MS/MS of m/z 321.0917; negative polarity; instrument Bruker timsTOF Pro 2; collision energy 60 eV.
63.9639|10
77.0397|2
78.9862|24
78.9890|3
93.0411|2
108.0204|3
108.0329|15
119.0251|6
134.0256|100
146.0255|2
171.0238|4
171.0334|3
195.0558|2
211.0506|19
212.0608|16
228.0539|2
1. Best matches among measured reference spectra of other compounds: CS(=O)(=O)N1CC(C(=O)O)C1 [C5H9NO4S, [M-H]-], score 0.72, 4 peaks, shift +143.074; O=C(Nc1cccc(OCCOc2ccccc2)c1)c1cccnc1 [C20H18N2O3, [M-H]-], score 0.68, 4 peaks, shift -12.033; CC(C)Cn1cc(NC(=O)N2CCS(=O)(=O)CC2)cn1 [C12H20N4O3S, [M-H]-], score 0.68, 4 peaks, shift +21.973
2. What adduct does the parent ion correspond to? [M-H]-
3. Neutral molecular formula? C15H18N2O4S
4. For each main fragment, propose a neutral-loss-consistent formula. 78.9862 CH3O2S-; 63.9639 O2S-
5. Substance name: N-[(2,3-dimethoxyphenyl)methyl]-6-methanesulfonylpyridin-3-amine
6. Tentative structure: COc1cccc(CNc2ccc(S(C)(=O)=O)nc2)c1OC
